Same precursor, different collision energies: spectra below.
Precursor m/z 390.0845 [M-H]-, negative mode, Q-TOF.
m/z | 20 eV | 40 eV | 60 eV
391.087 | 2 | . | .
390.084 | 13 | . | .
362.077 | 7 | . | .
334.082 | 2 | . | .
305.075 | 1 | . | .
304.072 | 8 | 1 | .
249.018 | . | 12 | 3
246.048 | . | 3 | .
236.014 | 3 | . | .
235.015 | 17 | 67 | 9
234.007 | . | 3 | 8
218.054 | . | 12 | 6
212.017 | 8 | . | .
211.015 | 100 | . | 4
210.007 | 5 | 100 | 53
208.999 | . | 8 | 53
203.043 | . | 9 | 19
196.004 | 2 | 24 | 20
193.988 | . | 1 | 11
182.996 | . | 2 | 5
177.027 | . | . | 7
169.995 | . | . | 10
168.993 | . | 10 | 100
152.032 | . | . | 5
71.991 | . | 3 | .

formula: C17H15F2N5O2S
smiles: CC1(Cn2cc(C(=O)Nc3nc(-c4ccc(F)c(F)c4)cs3)nn2)COC1
name: N-[4-(3,4-difluorophenyl)-1,3-thiazol-2-yl]-1-[(3-methyloxetan-3-yl)methyl]-1H-1,2,3-triazole-4-carboxamide
